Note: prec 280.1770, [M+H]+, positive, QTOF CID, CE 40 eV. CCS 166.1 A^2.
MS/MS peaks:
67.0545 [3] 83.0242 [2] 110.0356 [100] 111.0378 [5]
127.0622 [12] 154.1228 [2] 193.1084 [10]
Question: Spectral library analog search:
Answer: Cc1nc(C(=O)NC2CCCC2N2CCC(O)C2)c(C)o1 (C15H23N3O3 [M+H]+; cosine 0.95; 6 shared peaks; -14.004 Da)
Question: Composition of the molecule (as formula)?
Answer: C13H21N5O2
Question: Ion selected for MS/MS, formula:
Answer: C13H22N5O2+
Question: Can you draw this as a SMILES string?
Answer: Cn1ncc(C(=O)NC2CCCC2N2CCC(O)C2)n1
Question: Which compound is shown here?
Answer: N-[(1R,2S)-2-(3-hydroxypyrrolidin-1-yl)cyclopentyl]-2-methyl-2H-1,2,3-triazole-4-carboxamide
